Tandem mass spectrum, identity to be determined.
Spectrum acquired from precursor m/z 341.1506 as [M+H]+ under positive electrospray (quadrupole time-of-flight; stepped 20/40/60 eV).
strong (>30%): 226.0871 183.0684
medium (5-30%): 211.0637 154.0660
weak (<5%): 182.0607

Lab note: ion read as [M+H]+, so M = 341.1506 - 1.0073 = 340.1433 Da.
62 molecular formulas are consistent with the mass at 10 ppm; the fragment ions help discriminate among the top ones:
C19H20N2O4 +3.0 ppm, 100%
C17H17FN6O -4.3 ppm, 100%
C14H26FO6P -5.2 ppm, 100%
Parsimony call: C19H20N2O4 (+3.0 ppm, RDBE 11) beats C17H17FN6O, which covers the fragments equally but needs more heteroatom kinds.
Fragment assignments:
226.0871 C14H12NO2+, loss of C5H9NO2
211.0637 C13H9NO2+, loss of C6H12NO2
183.0684 C12H9NO+, loss of C7H12NO3
154.0660 C11H8N+, loss of C8H13NO4
Fragmentation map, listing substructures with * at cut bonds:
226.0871 *C(=O)c1ccccc1Nc1cccc(OC)c1
211.0637 *Oc1cccc(Nc2ccccc2C(*)=O)c1
183.0684 *Oc1cccc(Nc2ccccc2*)c1
Formula C19H20N2O4 - structure COc1cccc(Nc2ccccc2C(=O)N2CCC(C(=O)O)C2)c1.
Note: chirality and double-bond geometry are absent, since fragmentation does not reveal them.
